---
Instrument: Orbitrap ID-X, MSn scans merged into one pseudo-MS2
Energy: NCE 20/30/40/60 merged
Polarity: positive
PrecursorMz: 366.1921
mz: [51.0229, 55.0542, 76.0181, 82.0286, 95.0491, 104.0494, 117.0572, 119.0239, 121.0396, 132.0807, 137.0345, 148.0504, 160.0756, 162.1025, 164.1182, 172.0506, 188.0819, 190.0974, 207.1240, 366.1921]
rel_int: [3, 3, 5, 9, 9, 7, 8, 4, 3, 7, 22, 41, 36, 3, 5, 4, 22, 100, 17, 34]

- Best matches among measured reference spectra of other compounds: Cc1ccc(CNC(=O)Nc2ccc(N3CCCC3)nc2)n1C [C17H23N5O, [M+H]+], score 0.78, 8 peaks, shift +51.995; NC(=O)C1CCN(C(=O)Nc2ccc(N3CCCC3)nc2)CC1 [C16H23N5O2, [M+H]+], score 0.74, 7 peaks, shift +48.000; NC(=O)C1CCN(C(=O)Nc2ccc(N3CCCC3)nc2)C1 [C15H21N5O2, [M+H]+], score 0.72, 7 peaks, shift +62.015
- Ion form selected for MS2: [M+H]+
- Candidate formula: C20H23N5O2
- Main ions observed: 207.1240 C10H15N4O+, 190.0974 C10H12N3O+, 188.0819 C10H10N3O+, 160.0756 C10H10NO+, 148.0504 C7H6N3O+
- Resolved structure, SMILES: O=C(Nc1ccc(N2CCCC2)nc1)NC1CC(=O)N(c2ccccc2)C1
